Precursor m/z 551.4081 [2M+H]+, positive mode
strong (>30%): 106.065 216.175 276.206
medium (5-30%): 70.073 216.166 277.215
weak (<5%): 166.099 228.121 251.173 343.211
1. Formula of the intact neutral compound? C16H25N3O
2. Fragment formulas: 276.206 C16H26N3O+, 216.175 C15H22N+, 166.099 C8H12N3O+, 106.065 C7H8N+
3. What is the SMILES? CC1CCCCC1CNc1ccc(CNC(N)=O)cc1
4. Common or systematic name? [(4-{[(2-methylcyclohexyl)methyl]amino}phenyl)methyl]urea
5. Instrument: Bruker timsTOF Pro 2
6. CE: stepped 20/40/60 eV
7. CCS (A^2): 239.3
